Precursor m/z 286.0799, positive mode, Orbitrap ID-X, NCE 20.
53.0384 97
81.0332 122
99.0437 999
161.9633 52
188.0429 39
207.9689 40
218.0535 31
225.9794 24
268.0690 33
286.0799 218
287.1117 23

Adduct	[M+H-H2O]+
Formula	C12H12F3N3O3
Precursor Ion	C12H11F3N3O2+
Smiles	O=C(O)C1(CNC(=O)c2nc(C)cc(C(F)(F)F)n2)CC1
